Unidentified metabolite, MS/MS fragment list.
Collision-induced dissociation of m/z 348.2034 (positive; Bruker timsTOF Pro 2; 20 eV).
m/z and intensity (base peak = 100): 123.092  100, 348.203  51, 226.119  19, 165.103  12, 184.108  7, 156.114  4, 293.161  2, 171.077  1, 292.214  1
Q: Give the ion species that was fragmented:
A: [M+H]+
Q: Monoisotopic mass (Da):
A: 347.1957
Q: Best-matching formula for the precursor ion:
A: C17H26N5O3+
Q: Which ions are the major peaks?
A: 226.119 C10H16N3O3+, 184.108 C8H14N3O2+, 165.103 C9H13N2O+, 156.114 C7H14N3O+, 123.092 C7H11N2+
Q: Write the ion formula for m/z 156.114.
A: C7H14N3O+
Q: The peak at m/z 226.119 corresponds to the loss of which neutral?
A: C7H10N2
Q: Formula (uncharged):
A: C17H25N5O3
Q: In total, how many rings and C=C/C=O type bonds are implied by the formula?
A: 8
Q: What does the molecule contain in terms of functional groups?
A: amide, pyrazole
Q: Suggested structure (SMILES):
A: [nH]1nc(C)c(C(C)CC(=O)N2CC(OCc3nc(CC)no3)C2)c1C
